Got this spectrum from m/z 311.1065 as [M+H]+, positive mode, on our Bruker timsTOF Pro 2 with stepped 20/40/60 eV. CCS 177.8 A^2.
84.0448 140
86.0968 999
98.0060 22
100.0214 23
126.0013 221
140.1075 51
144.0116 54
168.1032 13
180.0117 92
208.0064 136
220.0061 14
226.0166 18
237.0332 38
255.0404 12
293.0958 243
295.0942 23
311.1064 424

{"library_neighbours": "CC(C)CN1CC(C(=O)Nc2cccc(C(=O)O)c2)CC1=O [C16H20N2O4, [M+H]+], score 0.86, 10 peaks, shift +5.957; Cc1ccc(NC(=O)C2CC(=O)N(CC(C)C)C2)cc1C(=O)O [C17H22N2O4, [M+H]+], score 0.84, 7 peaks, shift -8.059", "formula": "C14H18N2O4S", "smiles": "CC(C)CN1CC(C(=O)Nc2cc(C(=O)O)cs2)CC1=O"}
